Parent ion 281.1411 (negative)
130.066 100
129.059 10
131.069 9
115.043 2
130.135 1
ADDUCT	[M-H]-
FORMULA	C16H18N4O
PRECURSOR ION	C16H17N4O-
SMILES	Cc1ccc2[nH]c(C(=O)Nc3c(C)nn(C)c3C)cc2c1
INSTRUMENT	Bruker timsTOF Pro 2
COLLISION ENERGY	40 eV
CCS	176.7
